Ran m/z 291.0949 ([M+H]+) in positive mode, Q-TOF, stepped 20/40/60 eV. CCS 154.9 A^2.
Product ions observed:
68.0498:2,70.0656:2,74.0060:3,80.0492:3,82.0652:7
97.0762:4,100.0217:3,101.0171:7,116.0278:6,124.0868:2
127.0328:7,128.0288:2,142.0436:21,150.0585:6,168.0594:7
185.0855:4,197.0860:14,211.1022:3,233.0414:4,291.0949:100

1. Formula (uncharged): C10H18N4O2S2
2. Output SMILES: Cc1nsc(N2CCN(CCS(C)(=O)=O)CC2)n1
